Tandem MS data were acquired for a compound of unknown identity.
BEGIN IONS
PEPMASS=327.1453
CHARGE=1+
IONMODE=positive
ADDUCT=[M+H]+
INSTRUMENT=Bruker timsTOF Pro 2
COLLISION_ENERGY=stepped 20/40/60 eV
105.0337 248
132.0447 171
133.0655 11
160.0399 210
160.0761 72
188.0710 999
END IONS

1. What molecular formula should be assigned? C17H18N4O3
2. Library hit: N-[(3-cyclopropyl-1,2,4-oxadiazol-5-yl)methyl]-6-ethoxy-1H-indole-2-carboxamide
3. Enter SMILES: CCOc1ccc2cc(C(=O)NCc3nc(C4CC4)no3)[nH]c2c1
